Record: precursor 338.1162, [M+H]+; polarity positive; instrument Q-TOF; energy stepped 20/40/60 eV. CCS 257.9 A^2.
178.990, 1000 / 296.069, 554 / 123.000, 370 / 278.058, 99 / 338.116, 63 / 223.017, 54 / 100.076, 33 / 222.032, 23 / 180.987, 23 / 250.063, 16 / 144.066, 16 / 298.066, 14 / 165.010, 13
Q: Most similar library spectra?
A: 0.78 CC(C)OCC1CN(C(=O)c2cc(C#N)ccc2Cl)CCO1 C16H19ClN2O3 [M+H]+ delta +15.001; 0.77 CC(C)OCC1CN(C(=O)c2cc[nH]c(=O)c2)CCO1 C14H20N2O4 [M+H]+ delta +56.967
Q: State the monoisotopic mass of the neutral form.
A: 337.1081
Q: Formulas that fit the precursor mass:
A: C11H23F3NO3PS (+0.3 ppm), C10H20ClN7O2S (+0.5 ppm), C17H20ClNO4 (+2.5 ppm), C10H14F3N7O3 (-6.2 ppm); 67 CHNOPSFCl formulas within 10 ppm
Q: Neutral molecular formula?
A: C17H20ClNO4
Q: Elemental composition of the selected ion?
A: C17H21ClNO4+
Q: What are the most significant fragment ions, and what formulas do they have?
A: 296.069 C14H15ClNO4+, 178.990 C9H4ClO2+, 123.000 C7H4Cl+
Q: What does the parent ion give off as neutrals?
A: C3H6 (propene) to 296.069
Q: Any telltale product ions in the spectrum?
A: 100.076 = methylene-morpholinium
Q: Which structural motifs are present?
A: amide, benzene ring, morpholine, furan, aryl chloride
Q: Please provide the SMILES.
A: CC(C)OCC1CN(C(=O)c2oc3ccccc3c2Cl)CCO1
